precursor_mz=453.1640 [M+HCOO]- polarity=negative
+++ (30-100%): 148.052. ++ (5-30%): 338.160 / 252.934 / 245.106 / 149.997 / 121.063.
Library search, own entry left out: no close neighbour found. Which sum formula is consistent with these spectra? C21H23F3N2O3. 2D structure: Cc1cc(C(=O)N2CCCC2C(O)C(F)(F)F)cc(C)c1OCc1cccnc1. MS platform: Bruker timsTOF Pro 2. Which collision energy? 40 eV. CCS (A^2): 193.5.
